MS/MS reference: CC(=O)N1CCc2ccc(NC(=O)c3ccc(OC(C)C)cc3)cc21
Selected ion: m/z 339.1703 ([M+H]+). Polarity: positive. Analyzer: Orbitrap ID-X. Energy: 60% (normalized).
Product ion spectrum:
121.028; 1.00 C7H5O2+
135.091; 0.24 C8H11N2+
177.102; 0.10 C10H13N2O+
136.075; 0.04 C8H10NO+
161.071; 0.03 C9H9N2O+
133.076; 0.02 C8H9N2+
111.044; 0.02
